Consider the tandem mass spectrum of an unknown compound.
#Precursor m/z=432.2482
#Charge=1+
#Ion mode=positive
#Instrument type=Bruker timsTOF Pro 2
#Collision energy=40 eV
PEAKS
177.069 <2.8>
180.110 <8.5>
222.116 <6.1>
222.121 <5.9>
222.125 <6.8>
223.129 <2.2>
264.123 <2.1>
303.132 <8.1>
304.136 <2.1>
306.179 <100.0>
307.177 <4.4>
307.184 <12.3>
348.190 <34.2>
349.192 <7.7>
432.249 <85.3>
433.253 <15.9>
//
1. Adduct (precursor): [M+Na]+
2. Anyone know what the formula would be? C21H35N3O5
3. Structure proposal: CN(C)C(=O)C1CN(C(=O)CC2(O)CCCC2)CCN1C(=O)CC1(O)CCCC1
4. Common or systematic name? 1,4-bis[2-(1-hydroxycyclopentyl)acetyl]-N,N-dimethylpiperazine-2-carboxamide
